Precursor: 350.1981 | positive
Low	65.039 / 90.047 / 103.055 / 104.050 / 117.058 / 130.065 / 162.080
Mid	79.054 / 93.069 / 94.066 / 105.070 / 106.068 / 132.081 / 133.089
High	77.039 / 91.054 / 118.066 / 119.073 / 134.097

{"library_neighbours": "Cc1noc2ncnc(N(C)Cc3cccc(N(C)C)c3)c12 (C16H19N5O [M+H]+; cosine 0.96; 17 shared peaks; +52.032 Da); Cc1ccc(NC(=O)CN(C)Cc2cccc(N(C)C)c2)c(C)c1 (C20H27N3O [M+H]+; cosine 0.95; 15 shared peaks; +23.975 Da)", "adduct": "[M+H]+", "formula": "C20H23N5O", "fragments": "134.097 C9H12N+; 119.073 C8H9N+; 118.066 C8H8N+; 91.054 C7H7+; 77.039 C6H5+", "smiles": "CN(C)c1cccc(CNC(=O)Nc2nn(C)cc2-c2ccccc2)c1", "instrument": "Bruker timsTOF Pro 2", "collision_energy": "60 eV", "ccs": "182.3"}
